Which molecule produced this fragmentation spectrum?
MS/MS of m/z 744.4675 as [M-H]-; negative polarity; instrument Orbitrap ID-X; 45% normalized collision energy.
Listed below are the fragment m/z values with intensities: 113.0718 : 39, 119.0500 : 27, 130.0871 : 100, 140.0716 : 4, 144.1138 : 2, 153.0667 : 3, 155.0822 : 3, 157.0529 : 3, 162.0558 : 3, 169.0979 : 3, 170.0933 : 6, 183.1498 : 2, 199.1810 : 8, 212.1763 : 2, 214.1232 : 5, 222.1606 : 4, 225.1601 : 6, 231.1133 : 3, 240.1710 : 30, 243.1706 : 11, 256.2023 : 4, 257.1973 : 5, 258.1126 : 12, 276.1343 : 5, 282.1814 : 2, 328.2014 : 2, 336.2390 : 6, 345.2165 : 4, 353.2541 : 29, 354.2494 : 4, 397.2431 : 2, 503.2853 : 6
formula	C38H63N7O8
smiles	CCC(C)C(NC(=O)C(Cc1ccc(O)cc1)NC(=O)C1CCCN1C(=O)C(NC(=O)C(N)CCCCN)C(C)CC)C(=O)NC(CC(C)C)C(=O)O
name	Neuromedin N
